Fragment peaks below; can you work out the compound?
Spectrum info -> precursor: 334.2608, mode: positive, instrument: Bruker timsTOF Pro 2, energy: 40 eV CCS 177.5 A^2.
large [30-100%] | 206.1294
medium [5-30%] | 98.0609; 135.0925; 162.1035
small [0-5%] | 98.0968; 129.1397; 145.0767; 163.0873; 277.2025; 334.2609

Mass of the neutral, [M+H]+ basis: 334.2608 - 1.0073 = 333.2535 Da
There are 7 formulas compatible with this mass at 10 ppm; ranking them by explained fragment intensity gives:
C18H31N5O +2.0 ppm, 100%
C16H36N3O2P -3.0 ppm, 9%
C15H32FN5O2 -1.4 ppm, 7%
C15H35N5OS -8.1 ppm, 7%
C17H36ClN3O -3.5 ppm, 5%
With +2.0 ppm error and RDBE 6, C18H31N5O fits the fragments better than the alternatives.
Key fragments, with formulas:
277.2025 C15H25N4O+, loss of C3H7N
206.1294 C11H16N3O+, loss of C7H16N2
162.1035 C9H12N3+, loss of C9H20N2O
135.0925 C8H11N2+, loss of C10H21N3O
98.0609 C5H8NO+, loss of C13H24N4
Our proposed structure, CN1CCN(CCNC(=O)C2CCc3cnn(C)c3C2)CC1(C)C, matches the formula C18H31N5O.
